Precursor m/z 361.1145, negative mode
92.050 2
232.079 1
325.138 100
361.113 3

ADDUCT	[M+Cl]-
CANDIDATE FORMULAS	C19H22N2OS (-0.6 ppm), C9H20F2N8OS (+0.7 ppm), C16H23FN2O2S (-4.1 ppm); 19 CHNOPSFCl formulas within 5 ppm
FORMULA	C19H22N2OS
FRAGMENTS	325.138 C19H21N2OS-
NEUTRAL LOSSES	ClH (hydrogen chloride) to 325.138
GROUPS	aniline nitrogen, benzene ring
SMILES	c1(C2(CNC(=S)Nc3ccccc3)CCOCC2)ccccc1
INSTRUMENT	Orbitrap ID-X
COLLISION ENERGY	20% (normalized)
